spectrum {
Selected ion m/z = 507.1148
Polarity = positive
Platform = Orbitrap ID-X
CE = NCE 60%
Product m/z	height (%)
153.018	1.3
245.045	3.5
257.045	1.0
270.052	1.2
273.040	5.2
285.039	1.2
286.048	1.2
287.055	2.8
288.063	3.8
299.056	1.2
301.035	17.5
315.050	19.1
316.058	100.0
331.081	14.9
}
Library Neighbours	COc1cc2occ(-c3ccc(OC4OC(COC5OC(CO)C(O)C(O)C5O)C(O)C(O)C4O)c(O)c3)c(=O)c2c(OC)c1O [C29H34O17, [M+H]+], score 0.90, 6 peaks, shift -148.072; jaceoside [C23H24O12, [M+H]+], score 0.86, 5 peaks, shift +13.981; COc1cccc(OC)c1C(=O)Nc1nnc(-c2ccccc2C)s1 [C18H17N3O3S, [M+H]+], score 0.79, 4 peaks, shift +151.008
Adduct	[M+H]+
Candidate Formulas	C12H24ClF4N6O7P (+1.3 ppm), C31H17F3N2S (+2.1 ppm), C23H22O13 (+2.9 ppm), C19H19ClF4N6O4 (-3.4 ppm), C13H25ClF5N6O3PS (+4.0 ppm); 282 CHNOPSFCl formulas within 5 ppm
Formula	C23H22O13
Class	Flavonoids / Flavonoid glycosides
Smiles	COc1cc(-c2oc3cc(OC4OC(C(=O)O)C(O)C(O)C4O)cc(O)c3c(=O)c2OC)ccc1O
